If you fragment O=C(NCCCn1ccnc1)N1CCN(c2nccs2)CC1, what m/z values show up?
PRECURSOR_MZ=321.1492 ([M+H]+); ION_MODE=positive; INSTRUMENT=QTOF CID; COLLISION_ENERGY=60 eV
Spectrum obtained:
99.0566 / 22.6 = C4H7N2O+ | 100.0224 / 42.7 | 111.0020 / 28.5 = C4H3N2S+ | 125.0177 / 15.0 = C5H5N2S+ | 127.0333 / 100.0 = C5H7N2S+ | 153.0485 / 65.0 = C7H9N2S+ | 154.0451 / 51.5 = C6H8N3S+ | 196.0546 / 81.2 = C8H10N3OS+
Ion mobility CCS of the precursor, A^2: 165.1
